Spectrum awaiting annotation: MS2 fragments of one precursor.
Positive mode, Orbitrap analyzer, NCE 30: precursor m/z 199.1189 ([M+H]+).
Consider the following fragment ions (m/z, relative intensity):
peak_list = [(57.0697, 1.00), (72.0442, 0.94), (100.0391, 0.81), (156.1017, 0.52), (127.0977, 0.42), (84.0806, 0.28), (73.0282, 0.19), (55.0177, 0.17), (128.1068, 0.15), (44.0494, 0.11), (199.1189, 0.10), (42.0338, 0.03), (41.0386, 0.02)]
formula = C8H14N4O2
smiles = CC(C(=O)O)n1nnnc1C(C)(C)C
name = 2-(5-tert-butyl-1H-1,2,3,4-tetrazol-1-yl)propanoic acid
